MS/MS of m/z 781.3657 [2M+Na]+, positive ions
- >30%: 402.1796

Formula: C22H25N3O3
Fragments: 402.1796 C22H25N3NaO3+
Instrument: Bruker timsTOF Pro 2
Collision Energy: stepped 20/40/60 eV
Ccs: 264.8
